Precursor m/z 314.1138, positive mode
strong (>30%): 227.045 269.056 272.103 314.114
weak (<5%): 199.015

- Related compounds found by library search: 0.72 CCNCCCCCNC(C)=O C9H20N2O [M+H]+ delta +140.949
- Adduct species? [M+H]+
- Computed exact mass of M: 313.1060
- Chemical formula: C14H17F2N3OS
- Structure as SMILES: CC(=O)N(CCCN(C)C)c1nc2c(F)cc(F)cc2s1
- MS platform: Orbitrap ID-X
- Collision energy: NCE 20
